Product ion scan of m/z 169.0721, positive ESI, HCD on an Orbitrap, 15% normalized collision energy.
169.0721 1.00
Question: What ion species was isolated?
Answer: [M+H]+
Question: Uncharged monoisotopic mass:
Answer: 168.0647
Question: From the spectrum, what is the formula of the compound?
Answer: C6H8N4O2
